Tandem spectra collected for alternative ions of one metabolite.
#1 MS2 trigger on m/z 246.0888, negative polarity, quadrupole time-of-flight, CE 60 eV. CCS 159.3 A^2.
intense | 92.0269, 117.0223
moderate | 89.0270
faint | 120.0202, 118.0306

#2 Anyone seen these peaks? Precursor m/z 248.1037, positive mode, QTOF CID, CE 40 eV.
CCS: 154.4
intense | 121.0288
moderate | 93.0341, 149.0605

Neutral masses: 247.0961 from 246.0888 as [M-H]-, 247.0964 from 248.1037 as [M+H]+.
{"formula": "C12H13N3O3", "fragments": "from the [M-H]- precursor, 117.0223 C7H3NO-, 89.0270 C6H3N-", "smiles": "CCOc1ccc(C(=O)Nc2nonc2C)cc1", "name": "4-ethoxy-N-(4-methyl-1,2,5-oxadiazol-3-yl)benzamide"}
